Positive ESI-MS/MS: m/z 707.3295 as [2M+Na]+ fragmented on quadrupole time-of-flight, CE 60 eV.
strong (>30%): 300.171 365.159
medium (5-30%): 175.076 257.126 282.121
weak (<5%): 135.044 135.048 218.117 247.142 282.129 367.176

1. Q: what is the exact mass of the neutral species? 342.1692
2. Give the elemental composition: C18H22N4O3
3. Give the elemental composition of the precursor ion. C36H44N8NaO6+
4. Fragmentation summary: 365.159 C18H22N4NaO3+, 257.126 C13H18N2NaO2+, 218.117 C13H16NO2+, 175.076 C11H11O2+, 135.044 C8H7O2+
5. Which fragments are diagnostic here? 135.044 = methylenedioxybenzyl or methoxybenzoyl
6. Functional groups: amide, methoxy, benzene ring
7. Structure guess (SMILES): COc1cccc(C(=O)N2CCCN(c3nc(C4CC4)no3)CC2)c1
